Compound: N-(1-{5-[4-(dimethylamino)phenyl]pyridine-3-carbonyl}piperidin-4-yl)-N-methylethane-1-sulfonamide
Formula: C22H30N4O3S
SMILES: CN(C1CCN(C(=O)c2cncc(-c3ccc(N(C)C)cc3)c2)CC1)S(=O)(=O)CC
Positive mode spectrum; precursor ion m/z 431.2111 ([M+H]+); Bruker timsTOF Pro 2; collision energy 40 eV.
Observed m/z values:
[
mass=225.1026; intensity=1.00; label=C14H13N2O+
mass=197.1078; intensity=0.82; label=C13H13N2+
mass=431.2108; intensity=0.52; label=C22H31N4O3S+
mass=281.1522; intensity=0.47
mass=268.1444; intensity=0.40; label=C16H18N3O+
mass=253.1527; intensity=0.23
mass=254.1289; intensity=0.22; label=C15H16N3O+
mass=227.1174; intensity=0.22
mass=416.1878; intensity=0.21; label=C21H28N4O3S+
mass=212.1313; intensity=0.19
mass=211.0873; intensity=0.18; label=C13H11N2O+
mass=252.1487; intensity=0.15; label=C16H18N3+
mass=308.1758; intensity=0.14; label=C19H22N3O+
mass=254.1638; intensity=0.13; label=C16H20N3+
mass=323.1878; intensity=0.12; label=C19H23N4O+
mass=337.2023; intensity=0.10; label=C20H25N4O+
mass=226.1461; intensity=0.10
mass=309.1832; intensity=0.08
mass=294.1594; intensity=0.07; label=C18H20N3O+
mass=70.0648; intensity=0.07; label=C4H8N+
]
